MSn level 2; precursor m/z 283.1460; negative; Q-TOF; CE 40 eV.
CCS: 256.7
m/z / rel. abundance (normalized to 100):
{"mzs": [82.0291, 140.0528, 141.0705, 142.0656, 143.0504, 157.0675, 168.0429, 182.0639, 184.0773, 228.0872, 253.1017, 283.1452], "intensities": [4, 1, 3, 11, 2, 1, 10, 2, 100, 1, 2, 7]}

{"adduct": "[M-H]-", "formula": "C17H20N2O2", "fragments": "184.0773 C12H10NO-, 142.0656 C10H8N-, 82.0291 C4H4NO-", "smiles": "CCC(C)NC(=O)c1cc(-c2ccccc2)c(C)[nH]c1=O"}
